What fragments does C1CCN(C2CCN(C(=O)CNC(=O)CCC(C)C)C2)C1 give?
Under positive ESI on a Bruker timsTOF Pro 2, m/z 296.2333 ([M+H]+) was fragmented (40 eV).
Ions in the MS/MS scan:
**big peaks (>30%)** 70.0656 [C4H8N+], 113.1075 [C6H13N2+], 141.1388 [C8H17N2+], 198.1604 [C10H20N3O+]
**mid-size peaks (5-30%)** 81.0703 [C6H9+], 127.0869 [C6H11N2O+], 153.1025 [C8H13N2O+], 170.1290 [C8H16N3O+]
CCS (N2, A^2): 170.3
